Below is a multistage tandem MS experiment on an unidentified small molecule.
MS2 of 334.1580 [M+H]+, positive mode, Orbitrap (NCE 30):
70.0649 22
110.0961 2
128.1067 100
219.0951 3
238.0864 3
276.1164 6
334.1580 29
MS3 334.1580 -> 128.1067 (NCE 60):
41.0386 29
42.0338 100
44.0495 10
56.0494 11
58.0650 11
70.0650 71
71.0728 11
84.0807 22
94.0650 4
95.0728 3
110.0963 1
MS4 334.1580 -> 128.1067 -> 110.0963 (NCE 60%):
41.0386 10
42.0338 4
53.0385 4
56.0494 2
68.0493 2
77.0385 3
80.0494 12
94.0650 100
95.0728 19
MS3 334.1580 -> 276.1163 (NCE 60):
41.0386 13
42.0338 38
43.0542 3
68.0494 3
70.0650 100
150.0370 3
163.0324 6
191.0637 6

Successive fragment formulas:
C17H24N3O2S+ -(C10H10N2OS)-> C7H14NO+ -(H2O)-> C7H12N+
C17H24N3O2S+ -(C3H6O)-> C14H18N3OS+
Molecular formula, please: C17H23N3O2S. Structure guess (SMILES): CC1CN(CC(=O)Nc2sc3c(c2C#N)CCCC3)CC(C)O1.
